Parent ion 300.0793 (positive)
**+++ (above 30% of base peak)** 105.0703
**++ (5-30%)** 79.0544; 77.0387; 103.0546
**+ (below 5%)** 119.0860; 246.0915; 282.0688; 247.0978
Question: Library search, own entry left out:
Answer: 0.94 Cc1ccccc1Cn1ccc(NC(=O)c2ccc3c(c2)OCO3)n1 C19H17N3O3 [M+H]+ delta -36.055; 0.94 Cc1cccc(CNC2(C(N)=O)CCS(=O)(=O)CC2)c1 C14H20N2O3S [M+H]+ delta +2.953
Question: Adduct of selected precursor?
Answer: [M+H-NH3]+
Question: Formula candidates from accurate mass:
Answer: C14H20O6S (+1.6 ppm), C17H17ClN2O2 (+2.3 ppm), C14H18ClF5 (-10.0 ppm); 60 CHNOPSFCl formulas within 10 ppm
Question: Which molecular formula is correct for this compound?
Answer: C17H17ClN2O2
Question: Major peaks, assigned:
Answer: 105.0703 C8H9+, 79.0544 C6H7+, 77.0387 C6H5+
Question: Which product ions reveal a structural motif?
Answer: 77.0387 = phenyl
Question: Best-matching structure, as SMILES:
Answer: Cc1ccc(CCC(=O)Nc2ccc(Cl)cc2C(N)=O)cc1
Question: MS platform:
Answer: Bruker timsTOF Pro 2
Question: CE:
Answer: 40 eV
Question: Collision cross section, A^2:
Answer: 164.7
